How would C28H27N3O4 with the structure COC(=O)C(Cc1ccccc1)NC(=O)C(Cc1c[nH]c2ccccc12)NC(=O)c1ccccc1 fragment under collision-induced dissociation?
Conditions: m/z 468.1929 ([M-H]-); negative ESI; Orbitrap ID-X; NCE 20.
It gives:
strong (>30%): 307.1078 468.1914
medium (5-30%): 264.1021 306.1238 315.1129 436.1649
weak (<5%): 120.0453 174.0556 177.0668 263.1181 275.1178 392.1761
